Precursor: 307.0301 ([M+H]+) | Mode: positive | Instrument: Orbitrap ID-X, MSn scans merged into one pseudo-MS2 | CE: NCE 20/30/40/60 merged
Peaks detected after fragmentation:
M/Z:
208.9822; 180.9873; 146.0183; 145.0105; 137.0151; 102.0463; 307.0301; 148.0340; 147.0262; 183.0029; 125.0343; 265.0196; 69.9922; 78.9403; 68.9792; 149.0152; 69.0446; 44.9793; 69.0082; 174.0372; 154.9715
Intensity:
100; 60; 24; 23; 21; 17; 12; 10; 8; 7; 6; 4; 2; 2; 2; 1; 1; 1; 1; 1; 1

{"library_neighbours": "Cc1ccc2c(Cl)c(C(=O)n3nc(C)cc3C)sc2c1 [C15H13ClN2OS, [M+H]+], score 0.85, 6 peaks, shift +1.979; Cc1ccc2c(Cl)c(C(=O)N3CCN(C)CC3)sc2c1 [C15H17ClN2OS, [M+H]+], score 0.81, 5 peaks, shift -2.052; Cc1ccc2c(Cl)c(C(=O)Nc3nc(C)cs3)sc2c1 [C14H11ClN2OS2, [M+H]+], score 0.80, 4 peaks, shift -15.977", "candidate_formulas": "C14H11ClN2O2S (-0.5 ppm), C12H7FN4O3S (+1.7 ppm), C7H8ClFN8OS (+4.5 ppm); 40 CHNOPSFCl formulas within 5 ppm", "formula": "C14H11ClN2O2S", "groups": "amide; benzene ring; thiophene; aryl chloride", "smiles": "Cc1ccc2c(Cl)c(C(=O)Nc3cc(C)on3)sc2c1"}
